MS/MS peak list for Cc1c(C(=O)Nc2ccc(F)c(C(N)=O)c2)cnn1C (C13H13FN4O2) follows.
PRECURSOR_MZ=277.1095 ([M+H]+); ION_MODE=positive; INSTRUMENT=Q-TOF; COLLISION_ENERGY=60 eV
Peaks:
65.039; I=3 / 78.034; I=3 / 82.029; I=8 / 83.029; I=6 / 93.014; I=3 / 95.060; I=2
105.045; I=5 / 108.025; I=5 / 121.008; I=2 / 123.056; I=100
